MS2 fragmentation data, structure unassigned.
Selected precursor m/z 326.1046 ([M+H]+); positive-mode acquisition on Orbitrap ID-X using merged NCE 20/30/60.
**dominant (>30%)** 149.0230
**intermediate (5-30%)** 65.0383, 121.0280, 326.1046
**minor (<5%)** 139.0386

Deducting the [M+H]+ adduct from the precursor gives 326.1046 - 1.0073 = 325.0973 Da.
Mass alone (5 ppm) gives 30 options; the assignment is C15H19NO5S, error -3.3 ppm, RDBE 7.
Candidate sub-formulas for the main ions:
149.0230 C8H5O3+, loss of C7H15NO2S
121.0280 C7H5O2+, loss of C8H15NO3S
65.0383 C5H5+, loss of C10H15NO5S
Final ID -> CC(C)CS(=O)(=O)C1CN(C(=O)c2ccc3c(c2)OCO3)C1 | C15H19NO5S
